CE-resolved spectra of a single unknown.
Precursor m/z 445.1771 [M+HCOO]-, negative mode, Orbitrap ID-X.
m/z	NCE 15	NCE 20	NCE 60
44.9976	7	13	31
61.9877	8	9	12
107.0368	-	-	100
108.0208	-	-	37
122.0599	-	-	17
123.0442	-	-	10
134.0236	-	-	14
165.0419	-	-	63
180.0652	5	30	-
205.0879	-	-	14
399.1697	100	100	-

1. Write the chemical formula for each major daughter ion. 399.1697 C25H23N2O3-; 165.0419 C8H7NO3-; 134.0236 C7H4NO2-; 122.0599 C7H8NO-; 108.0208 C6H4O2-
2. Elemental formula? C25H24N2O3
3. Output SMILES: c1cccc(C(CNC(=O)COc2ccc(OC)cc2)c2c[nH]c3ccccc23)c1
